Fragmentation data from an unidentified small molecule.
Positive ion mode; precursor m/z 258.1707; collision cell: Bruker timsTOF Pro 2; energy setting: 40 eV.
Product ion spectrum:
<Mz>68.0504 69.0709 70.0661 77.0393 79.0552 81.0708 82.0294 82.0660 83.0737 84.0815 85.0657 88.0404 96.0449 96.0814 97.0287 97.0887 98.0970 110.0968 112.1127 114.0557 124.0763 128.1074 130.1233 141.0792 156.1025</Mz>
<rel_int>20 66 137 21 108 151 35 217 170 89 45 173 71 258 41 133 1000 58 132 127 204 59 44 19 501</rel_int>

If [M+H]+ is correct, the neutral compound is 258.1707 - 1.0073 = 257.1634 Da.
Within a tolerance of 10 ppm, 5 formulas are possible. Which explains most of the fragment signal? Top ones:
C14H19N5 -2.4 ppm, 57%
C13H23NO4 +2.8 ppm, 86%
C11H20FN5O -6.9 ppm, 69%
C14H24FNS +8.1 ppm, 57%
C13H24ClN3 -9.5 ppm, 57%
C11H20FN5O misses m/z 114.0557; C13H23NO4 gets it as C5H8NO2+.
Record: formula C13H23NO4; mass accuracy +2.8 ppm; RDBE 3; chosen by fragment support.
Formulas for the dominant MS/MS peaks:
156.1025 C8H14NO2+, loss of C5H10O2
124.0763 C7H10NO+, loss of C6H14O3
98.0970 C6H12N+, loss of C7H12O4
96.0814 C6H10N+, loss of C7H14O4
88.0404 C3H6NO2+, loss of C10H18O2
83.0737 C5H9N+, loss of C8H15O4
82.0660 C5H8N+, loss of C8H16O4
Substructures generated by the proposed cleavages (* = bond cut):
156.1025 *C(=O)N1CCC(C)C(OC)C1
124.0763 *C(=O)N1CCC(C)C(*)C1
98.0970 *C1CN(*)CCC1C
96.0814 *C1CN(*)CCC1C
We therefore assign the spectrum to CCC(C(=O)OC)C(=O)N1CCC(C)C(OC)C1, a compound of formula C13H23NO4.
